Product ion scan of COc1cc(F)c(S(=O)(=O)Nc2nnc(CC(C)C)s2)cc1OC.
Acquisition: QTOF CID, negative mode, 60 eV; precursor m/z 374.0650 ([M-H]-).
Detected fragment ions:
97.0085 7
113.0047 21
117.0098 9
125.0046 8
135.0452 9 C8H7O2-
137.0154 27
138.0125 6 C5H4N3S-
139.0200 47 C7H4FO2-
145.0043 6
149.9892 8
155.0147 4
155.0516 5 C8H8FO2-
165.0102 25
177.9836 10
193.0066 7
202.9819 4 C7H4FO4S-
214.9924 18
228.9724 100
242.9878 37
243.9953 13
Collision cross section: 185.4
